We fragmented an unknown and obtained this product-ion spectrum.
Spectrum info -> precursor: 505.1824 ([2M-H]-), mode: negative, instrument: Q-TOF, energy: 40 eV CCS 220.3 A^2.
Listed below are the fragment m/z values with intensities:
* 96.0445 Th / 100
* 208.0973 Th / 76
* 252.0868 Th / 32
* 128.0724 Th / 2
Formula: C12H15NO5
Groups: carboxylic acid, amide, furan
Smiles: O=C(O)c1ccc(CNC(=O)C2CCCOC2)o1
